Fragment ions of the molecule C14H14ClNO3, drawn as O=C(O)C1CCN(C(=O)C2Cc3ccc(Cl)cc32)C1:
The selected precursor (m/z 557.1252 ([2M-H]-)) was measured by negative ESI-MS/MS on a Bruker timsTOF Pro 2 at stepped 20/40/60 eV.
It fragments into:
m/z	norm. int.	Annotation
114.056	12	C5H8NO2-
137.016	3	C8H6Cl-
165.012	3	C9H6ClO-
180.023	4	C9H7ClNO-
234.067	11	C13H13ClNO-
278.058	100	C14H13ClNO3-
Collision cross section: 226.3
